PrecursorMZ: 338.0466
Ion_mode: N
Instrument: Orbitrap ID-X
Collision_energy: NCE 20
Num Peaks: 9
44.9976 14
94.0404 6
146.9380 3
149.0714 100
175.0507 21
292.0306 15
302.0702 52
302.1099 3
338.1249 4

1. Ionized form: [M+Cl]-
2. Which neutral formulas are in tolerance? C15H14ClN3O2 (-0.8 ppm), C8H13F4N5OS (-1.6 ppm), C7H16Cl2FN7O (-1.8 ppm), C13H18FNO2S2 (+3.0 ppm); 21 CHNOPSFCl formulas within 5 ppm
3. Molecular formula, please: C15H14ClN3O2
4. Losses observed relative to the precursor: ClH (hydrogen chloride) to 302.0702
5. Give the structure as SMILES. O=C(Cc1ccccc1)NNC(=O)Nc1cccc(Cl)c1
